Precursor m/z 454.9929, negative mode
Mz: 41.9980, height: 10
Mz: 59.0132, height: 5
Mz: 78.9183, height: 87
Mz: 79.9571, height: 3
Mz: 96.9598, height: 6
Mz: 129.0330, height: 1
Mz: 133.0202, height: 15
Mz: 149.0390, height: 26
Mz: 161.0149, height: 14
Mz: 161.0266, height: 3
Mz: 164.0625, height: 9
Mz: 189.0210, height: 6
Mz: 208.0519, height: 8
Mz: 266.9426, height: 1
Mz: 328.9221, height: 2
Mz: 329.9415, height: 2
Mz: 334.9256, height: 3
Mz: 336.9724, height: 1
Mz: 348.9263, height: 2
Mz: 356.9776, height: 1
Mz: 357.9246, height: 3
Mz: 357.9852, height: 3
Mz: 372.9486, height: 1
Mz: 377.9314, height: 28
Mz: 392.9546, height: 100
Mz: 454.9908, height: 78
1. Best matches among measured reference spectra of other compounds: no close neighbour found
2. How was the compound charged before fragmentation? [M-H]-
3. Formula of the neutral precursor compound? C17H15BrClFN4O3
4. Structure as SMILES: Cn1cnc2c(F)c(Nc3ccc(Br)cc3Cl)c(C(=O)NOCCO)cc21
5. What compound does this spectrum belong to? Selumetinib
6. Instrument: Orbitrap ID-X, MSn scans merged into one pseudo-MS2
7. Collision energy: stepped or merged NCE 20/30/40/60
